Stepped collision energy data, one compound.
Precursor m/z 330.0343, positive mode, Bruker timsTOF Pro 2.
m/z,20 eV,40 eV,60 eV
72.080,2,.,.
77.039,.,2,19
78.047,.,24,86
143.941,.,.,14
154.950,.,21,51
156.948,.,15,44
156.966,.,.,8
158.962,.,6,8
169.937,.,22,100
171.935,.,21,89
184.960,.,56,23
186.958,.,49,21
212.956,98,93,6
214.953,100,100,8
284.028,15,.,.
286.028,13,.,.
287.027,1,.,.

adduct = [M+H]+
fragments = 284.028 C12H15BrNO2+, 212.956 C8H6BrO2+, 184.960 C7H6BrO+, 169.937 C6H3BrO+, 154.950 C6H4Br+, 78.047 C6H6+, 77.039 C6H5+
formula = C13H16BrNO4
smiles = COc1ccc(Br)c(C(=O)NC(C(=O)O)C(C)C)c1
